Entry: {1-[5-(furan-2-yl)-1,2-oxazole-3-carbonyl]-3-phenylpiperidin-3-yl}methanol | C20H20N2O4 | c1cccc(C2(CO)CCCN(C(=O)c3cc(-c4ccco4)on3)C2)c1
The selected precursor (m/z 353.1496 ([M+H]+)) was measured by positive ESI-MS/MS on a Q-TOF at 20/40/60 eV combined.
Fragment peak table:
strong (>30%): 91.0544 [C7H7+] 335.1394 [C20H19N2O3+]
medium (5-30%): 95.0130 110.0604 [C6H8NO+] 128.0617 [C10H8+] 129.0703 [C10H9+] 157.1018 [C12H13+] 162.0193 [C8H4NO3+] 200.1075 [C13H14NO+] 353.1501 [C20H21N2O4+]
CCS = 183.4
